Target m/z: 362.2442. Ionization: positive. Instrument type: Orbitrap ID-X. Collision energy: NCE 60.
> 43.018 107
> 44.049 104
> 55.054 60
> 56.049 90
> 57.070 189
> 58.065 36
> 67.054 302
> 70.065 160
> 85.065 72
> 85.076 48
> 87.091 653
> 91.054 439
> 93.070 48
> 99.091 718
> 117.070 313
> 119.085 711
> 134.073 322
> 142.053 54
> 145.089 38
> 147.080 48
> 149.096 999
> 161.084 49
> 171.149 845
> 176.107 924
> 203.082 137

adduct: [M+H]+
neutral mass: 361.2365
formula: C20H31N3O3
precursor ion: C20H32N3O3+
fragments: 176.107 C11H14NO+, 171.149 C9H19N2O+, 149.096 C10H13O+, 119.085 C9H11+, 99.091 C5H11N2+
smiles: COc1ccc(C)cc1C(C)NC(=O)N1CCN(C2CCOCC2)CC1
